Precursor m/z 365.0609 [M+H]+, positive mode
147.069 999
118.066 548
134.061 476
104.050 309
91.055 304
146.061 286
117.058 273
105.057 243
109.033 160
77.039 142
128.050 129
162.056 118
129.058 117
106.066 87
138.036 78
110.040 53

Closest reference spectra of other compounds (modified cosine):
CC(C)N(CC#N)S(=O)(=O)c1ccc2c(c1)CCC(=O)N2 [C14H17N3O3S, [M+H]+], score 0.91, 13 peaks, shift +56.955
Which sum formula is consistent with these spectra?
C16H13FN2O5S
Composition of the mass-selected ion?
C16H14FN2O5S+
Fragment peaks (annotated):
138.036 C7H5FNO+, 128.050 C6H7FNO+, 110.040 C6H5FN+, 105.057 C7H7N+, 77.039 C6H5+
Structure, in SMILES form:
O=C1CCc2cc(S(=O)(=O)Nc3cc(C(=O)O)ccc3F)ccc2N1
Name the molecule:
4-fluoro-3-(2-oxo-1,2,3,4-tetrahydroquinoline-6-sulfonamido)benzoic acid
Which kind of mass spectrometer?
Bruker timsTOF Pro 2
CE:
60 eV
Collision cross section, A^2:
182.9
